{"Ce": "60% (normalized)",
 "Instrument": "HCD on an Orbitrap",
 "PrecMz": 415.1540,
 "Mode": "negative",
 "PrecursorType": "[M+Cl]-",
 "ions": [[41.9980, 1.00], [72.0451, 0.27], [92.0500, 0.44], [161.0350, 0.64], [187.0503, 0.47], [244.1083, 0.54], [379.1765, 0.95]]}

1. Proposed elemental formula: C21H24N4O3
2. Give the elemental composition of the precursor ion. C21H24ClN4O3-
3. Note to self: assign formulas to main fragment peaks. 379.1765 C21H23N4O3-, 244.1083 C13H14N3O2-, 161.0350 C8H5N2O2-, 92.0500 C6H6N-, 41.9980 CNO-
4. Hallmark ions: 41.9980 = cyanate
5. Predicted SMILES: CCC(=O)N1CCCN(C(=O)c2cccc(NC(=O)c3cccnc3)c2)CC1
